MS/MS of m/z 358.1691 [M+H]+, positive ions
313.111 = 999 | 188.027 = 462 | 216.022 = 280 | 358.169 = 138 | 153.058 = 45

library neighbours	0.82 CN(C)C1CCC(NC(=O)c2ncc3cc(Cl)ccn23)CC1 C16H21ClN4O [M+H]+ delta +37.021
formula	C20H24ClN3O
fragments	313.111 C18H18ClN2O+; 216.022 C12H7ClNO+; 188.027 C11H7ClN+; 153.058 C11H7N+
rdbe	10
groups	amide; tertiary amine; benzene ring; pyridine; piperidine; aryl chloride
smiles	CN(C)CC1CCCCN1C(=O)c1cc(-c2ccccn2)ccc1Cl
instrument	Bruker timsTOF Pro 2
collision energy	stepped 20/40/60 eV
ccs	186.4
